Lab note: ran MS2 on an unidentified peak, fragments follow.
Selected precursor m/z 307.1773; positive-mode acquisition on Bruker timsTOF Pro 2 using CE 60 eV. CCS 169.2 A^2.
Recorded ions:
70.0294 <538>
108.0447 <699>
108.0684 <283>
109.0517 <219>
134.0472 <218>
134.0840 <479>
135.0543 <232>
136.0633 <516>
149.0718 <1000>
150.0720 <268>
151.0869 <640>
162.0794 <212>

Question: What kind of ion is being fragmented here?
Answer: [M+H]+
Question: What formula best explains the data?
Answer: C15H22N4O3
Question: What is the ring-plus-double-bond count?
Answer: 7
Question: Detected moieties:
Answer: methoxy, aniline nitrogen, urea, pyridine, piperazine, morpholine
Question: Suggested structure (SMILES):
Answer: COc1ccc(N2CCN(C(=O)N3CCOCC3)CC2)nc1
Question: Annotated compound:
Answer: 4-[4-(5-methoxypyridin-2-yl)piperazine-1-carbonyl]morpholine
